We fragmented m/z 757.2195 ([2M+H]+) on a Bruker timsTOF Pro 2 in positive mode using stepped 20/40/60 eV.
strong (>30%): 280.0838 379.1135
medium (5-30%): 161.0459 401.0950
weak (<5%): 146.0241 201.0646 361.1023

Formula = C16H13F3N6O2
Smiles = Cc1ccnc2nc(C(=O)Nc3cccc(C(=O)NCC(F)(F)F)c3)nn12
